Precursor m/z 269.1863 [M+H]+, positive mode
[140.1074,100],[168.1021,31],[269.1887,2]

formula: C14H24N2O3
fragments: 168.1021 C9H14NO2+, 140.1074 C8H14NO+
groups: amide; lactam
smiles: CC(C)C(C(=O)NCC1CCCO1)N1CCCC1=O
instrument: Bruker timsTOF Pro 2
collision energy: 20 eV
ccs: 163.3
